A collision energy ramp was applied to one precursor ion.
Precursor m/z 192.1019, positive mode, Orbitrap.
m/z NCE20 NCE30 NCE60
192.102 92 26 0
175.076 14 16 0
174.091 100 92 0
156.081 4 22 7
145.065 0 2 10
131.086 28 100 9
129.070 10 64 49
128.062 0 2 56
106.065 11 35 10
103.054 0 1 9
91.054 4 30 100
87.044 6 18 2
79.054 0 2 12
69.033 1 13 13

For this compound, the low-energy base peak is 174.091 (C11H12NO+) and the high-energy base peak is 91.054 (C7H7+).
1. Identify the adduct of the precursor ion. [M+H]+
2. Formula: C11H13NO2
3. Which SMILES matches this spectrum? O=C(O)C1CCNC1c1ccccc1
